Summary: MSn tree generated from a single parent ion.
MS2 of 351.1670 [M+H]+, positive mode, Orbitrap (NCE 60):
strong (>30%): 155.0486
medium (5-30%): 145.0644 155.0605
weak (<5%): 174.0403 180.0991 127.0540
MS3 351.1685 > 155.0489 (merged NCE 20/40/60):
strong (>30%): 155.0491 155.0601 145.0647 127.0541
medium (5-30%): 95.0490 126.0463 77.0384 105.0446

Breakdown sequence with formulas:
C19H22F3N2O+ -(C8H15F3N2)-> C11H7O+
formula: C19H21F3N2O
smiles: O=C(NCC1CCN(CC(F)(F)F)CC1)c1cccc2ccccc12
